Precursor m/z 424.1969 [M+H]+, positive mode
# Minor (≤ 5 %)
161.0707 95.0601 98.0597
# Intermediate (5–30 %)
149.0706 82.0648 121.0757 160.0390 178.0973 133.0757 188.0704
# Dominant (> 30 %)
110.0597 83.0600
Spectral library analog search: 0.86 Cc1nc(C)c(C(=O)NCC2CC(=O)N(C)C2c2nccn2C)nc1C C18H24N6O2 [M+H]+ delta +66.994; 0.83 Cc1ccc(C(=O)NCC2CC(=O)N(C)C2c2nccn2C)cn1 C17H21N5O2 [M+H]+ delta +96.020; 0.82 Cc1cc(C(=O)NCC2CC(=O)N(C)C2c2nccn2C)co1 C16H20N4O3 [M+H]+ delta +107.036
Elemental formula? C22H25N5O4
Main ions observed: 178.0973 C9H12N3O+, 160.0390 C9H6NO2+, 149.0706 C8H9N2O+, 133.0757 C8H9N2+, 121.0757 C7H9N2+, 110.0597 C6H8NO+, 83.0600 C4H7N2+, 82.0648 C5H8N+
Number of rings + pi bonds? 13
Which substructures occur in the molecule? amide, lactam, imide, benzene ring, imidazole
Proposed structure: CN1C(=O)CC(CNC(=O)CCCN2C(=O)c3ccccc3C2=O)C1c1nccn1C
MS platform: Orbitrap ID-X
CE: NCE 60%
